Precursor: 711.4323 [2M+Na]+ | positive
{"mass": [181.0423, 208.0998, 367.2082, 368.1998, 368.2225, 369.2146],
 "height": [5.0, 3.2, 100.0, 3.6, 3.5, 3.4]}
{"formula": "C19H28N4O2", "smiles": "C(C)(NC(=O)C1CCCN(C(=O)NC2CCCC2)C1)c1ccncc1", "instrument": "Bruker timsTOF Pro 2", "collision_energy": "40 eV", "ccs": "262.1"}
